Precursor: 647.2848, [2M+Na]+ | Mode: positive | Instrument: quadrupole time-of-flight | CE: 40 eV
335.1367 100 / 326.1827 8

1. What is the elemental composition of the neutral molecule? C18H20N2O3
